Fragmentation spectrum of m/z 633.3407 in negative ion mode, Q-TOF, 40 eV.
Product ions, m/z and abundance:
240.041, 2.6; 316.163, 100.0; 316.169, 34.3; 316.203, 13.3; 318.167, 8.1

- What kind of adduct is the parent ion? [2M-H]-
- Formula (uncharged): C17H23N3O3
- Write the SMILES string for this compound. CCOC1CC(NC(=O)c2cc(C#N)[nH]c2C)C12CCOCC2
